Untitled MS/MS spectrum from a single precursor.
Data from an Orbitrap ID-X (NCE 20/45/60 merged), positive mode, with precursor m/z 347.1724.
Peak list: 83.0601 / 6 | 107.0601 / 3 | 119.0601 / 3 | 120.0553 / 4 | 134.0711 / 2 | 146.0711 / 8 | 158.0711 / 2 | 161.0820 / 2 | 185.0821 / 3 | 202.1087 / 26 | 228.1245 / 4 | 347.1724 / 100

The [M+H]+ assignment implies a neutral mass of 347.1724 - 1.0073 = 346.1651 Da.
5 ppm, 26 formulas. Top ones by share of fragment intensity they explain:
C18H18N8 -0.9 ppm, 100%
C17H22N4O4 +2.9 ppm, 53%
C15H19FN8O -4.2 ppm, 100%
C17H22F4N2O -4.9 ppm, 73%
Parsimony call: C18H18N8 (-0.9 ppm, RDBE 14) beats C15H19FN8O, which covers the fragments equally but needs more heteroatom kinds.
MS2 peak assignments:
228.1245 C12H14N5+, loss of C6H5N3
202.1087 C10H12N5+, loss of C8H7N3
185.0821 C10H9N4+, loss of C8H10N4
146.0711 C8H8N3+, loss of C10H11N5
120.0553 C6H6N3+, loss of C12H13N5
119.0601 C7H7N2+, loss of C11H12N6
83.0601 C4H7N2+, loss of C14H12N6
Portions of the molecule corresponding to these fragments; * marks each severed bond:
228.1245 *CCN(CC*)c1ccc(-n2ccc(C)n2)nn1
185.0821 *N1CCN(c2cccnc2C#N)CC1
83.0601 *n1ccc(C)n1
The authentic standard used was 3-{4-[6-(3-methyl-1H-pyrazol-1-yl)pyridazin-3-yl]piperazin-1-yl}pyridine-2-carbonitrile, C18H18N8, SMILES Cc1ccn(-c2ccc(N3CCN(c4cccnc4C#N)CC3)nn2)n1.
